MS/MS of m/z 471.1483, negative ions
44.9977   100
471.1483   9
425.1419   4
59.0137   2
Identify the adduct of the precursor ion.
[M+HCOO]-
Formulas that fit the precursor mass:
C24H26O5S (0.0 ppm), C15H30Cl2F2N2O5 (+0.3 ppm), C16H28ClFN4O4S (-0.7 ppm), C19H27ClF4N2S (-4.4 ppm); 101 CHNOPSFCl formulas within 5 ppm
Proposed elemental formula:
C24H26O5S
Exercise: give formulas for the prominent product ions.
425.1419 C24H25O5S-
Which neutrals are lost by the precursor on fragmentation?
CH2O2 (formic acid from the adduct) to 425.1419
Proposed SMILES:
c1(C2OC(CO)C(O)C(O)C2O)ccc(C)c(Cc2ccc(-c3ccccc3)s2)c1
Instrument:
Orbitrap ID-X, MSn scans merged into one pseudo-MS2
CE:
NCE 15/20/40/60 merged
